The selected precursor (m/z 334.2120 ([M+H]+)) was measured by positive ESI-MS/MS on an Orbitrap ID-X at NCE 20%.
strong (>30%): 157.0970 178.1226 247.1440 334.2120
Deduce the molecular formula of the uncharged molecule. C18H27N3O3
Interpreted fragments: 247.1440 C14H19N2O2+, 178.1226 C11H16NO+, 157.0970 C7H13N2O2+
Report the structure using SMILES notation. O=C(NCCN1CCOCC1)N1CCCOC(c2ccccc2)C1
